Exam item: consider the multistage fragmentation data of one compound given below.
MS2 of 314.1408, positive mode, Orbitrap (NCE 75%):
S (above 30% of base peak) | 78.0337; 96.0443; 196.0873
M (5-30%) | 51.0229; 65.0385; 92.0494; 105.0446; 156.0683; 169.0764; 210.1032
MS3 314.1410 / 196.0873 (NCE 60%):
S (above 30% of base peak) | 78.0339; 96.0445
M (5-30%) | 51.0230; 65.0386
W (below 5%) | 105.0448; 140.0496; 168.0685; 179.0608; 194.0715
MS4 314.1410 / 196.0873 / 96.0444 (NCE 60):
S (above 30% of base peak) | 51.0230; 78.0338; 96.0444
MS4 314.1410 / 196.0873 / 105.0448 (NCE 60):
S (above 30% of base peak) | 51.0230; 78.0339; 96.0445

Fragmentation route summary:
C19H16N5+, minus C7H6N2 gives C12H10N3+
1. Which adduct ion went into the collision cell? [M+H]+
2. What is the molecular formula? C19H15N5
3. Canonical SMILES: c1ccc(-c2nc3c(c(-n4ccc5cnccc54)n2)CCC3)nc1
